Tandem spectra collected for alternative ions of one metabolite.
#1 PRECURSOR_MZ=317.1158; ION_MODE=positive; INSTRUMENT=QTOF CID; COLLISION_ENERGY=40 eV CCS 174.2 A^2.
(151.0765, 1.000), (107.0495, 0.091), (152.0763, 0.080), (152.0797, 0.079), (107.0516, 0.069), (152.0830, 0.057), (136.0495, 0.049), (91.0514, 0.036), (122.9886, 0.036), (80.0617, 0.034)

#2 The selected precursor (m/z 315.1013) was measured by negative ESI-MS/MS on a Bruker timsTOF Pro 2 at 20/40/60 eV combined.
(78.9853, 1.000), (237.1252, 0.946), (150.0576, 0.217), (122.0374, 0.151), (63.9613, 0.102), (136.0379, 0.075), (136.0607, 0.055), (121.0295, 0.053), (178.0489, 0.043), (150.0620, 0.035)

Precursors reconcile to 316.1085 from 317.1158 as [M+H]+, 316.1086 from 315.1013 as [M-H]-.
Which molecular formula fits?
C13H20N2O5S
Annotated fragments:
from the [M-H]- precursor, 237.1252 C12H17N2O3-, 150.0576 C8H8NO2-, 122.0374 C7H6O2-, 78.9853 CH3O2S-, 63.9613 O2S-
Tentative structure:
COc1ccc(CNC(=O)CN(C)S(C)(=O)=O)cc1OC
